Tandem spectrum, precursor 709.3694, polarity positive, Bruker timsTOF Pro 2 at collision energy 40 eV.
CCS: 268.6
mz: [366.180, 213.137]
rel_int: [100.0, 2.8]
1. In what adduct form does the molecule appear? [2M+Na]+
2. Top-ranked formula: C19H25N3O3
3. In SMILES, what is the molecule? Cc1ccc(N(C(=O)CCN2C(=O)CCC2=O)C2CCCCC2)nc1
